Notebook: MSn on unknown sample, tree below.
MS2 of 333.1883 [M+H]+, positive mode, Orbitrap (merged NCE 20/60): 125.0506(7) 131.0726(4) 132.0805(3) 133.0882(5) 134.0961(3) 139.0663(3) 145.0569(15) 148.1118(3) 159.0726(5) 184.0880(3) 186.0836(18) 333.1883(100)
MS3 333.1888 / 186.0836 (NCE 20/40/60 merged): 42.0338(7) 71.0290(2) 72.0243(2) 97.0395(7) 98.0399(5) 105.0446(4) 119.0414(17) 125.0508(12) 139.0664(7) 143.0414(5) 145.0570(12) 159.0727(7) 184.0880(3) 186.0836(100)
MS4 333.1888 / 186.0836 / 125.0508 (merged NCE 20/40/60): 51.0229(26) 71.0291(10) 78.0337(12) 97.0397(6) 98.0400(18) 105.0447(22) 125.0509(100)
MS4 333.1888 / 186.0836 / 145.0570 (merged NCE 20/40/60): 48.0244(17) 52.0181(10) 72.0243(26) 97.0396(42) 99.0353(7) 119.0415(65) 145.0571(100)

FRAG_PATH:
C18H23F2N4+, minus C10H13N gives C8H10F2N3+, minus C2H4FN gives C6H6FN2+
C18H23F2N4+, minus C10H13N gives C8H10F2N3+, minus C2H3N gives C6H7F2N2+
Q: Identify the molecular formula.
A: C18H22F2N4
Q: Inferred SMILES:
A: Cc1nc(C(F)F)cc(N2CCN(c3cccc(C)c3C)CC2)n1
